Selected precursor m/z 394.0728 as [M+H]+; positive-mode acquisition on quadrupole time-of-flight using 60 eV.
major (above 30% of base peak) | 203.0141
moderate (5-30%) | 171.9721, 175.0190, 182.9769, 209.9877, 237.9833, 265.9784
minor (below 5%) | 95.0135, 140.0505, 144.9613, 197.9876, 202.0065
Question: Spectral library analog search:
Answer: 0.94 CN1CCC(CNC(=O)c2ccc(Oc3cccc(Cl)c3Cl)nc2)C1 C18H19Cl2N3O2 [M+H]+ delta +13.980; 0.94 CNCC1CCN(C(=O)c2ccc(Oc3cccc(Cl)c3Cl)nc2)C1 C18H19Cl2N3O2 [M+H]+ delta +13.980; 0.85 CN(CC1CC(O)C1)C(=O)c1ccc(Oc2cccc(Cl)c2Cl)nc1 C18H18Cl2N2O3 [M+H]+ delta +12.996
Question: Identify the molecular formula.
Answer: C18H17Cl2N3O3
Question: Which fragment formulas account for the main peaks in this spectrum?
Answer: 265.9784 C12H6Cl2NO2+, 237.9833 C11H6Cl2NO+, 209.9877 C10H6Cl2N+
Question: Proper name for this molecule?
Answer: N-cyclopropyl-2-{1-[6-(2,3-dichlorophenoxy)pyridin-3-yl]-N-methylformamido}acetamide
Question: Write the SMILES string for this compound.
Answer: CN(CC(=O)NC1CC1)C(=O)c1ccc(Oc2cccc(Cl)c2Cl)nc1
